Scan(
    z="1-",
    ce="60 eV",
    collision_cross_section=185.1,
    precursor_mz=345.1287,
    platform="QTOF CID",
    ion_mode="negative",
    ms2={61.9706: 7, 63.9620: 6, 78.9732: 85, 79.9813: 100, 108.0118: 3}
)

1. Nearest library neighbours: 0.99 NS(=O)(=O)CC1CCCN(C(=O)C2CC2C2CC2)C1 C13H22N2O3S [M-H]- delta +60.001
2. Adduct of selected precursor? [M-H]-
3. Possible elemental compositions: C9H24FN6O3PS (+2.2 ppm), C18H22N2O3S (+2.5 ppm), C9H27N6O2PS2 (-4.3 ppm), C14H22N2O8 (-4.7 ppm); 79 CHNOPSFCl formulas within 10 ppm
4. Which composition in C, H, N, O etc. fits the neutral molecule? C18H22N2O3S
5. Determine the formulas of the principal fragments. 79.9813 H2NO2S-, 78.9732 HNO2S-, 61.9706 NOS-
6. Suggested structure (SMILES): CC(C(=O)NC(CCc1ccccc1)c1ccccc1)S(N)(=O)=O
